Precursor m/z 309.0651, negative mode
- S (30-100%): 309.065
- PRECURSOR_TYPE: [M-H]-
- Possible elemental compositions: C9H12F2N4O6 (-0.4 ppm), C15H10F4N2O (-1.8 ppm), C9H16Cl2N6O2 (+3.9 ppm), C12H14N4O4S (-3.9 ppm); 34 CHNOPSFCl formulas within 5 ppm
- Assigned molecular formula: C12H14N4O4S
- Deduce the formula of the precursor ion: C12H13N4O4S-
- What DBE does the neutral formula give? 8
- Instrument: Orbitrap ID-X
- Collision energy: NCE 20
